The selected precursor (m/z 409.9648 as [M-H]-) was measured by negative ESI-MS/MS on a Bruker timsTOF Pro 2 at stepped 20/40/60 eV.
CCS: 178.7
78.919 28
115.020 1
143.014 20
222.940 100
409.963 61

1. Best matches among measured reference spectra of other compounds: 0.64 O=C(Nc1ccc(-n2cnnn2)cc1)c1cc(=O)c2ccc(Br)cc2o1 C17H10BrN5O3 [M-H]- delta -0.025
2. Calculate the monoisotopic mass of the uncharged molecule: 410.9718
3. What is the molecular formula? C17H9BrF3NO3
4. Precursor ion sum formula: C17H8BrF3NO3-
5. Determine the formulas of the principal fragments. 222.940 C9H4BrO2-; 143.014 C9H3O2-; 78.919 Br-
6. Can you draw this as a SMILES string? Brc1ccc2c(=O)cc(C(=O)Nc3ccccc3C(F)(F)F)oc2c1
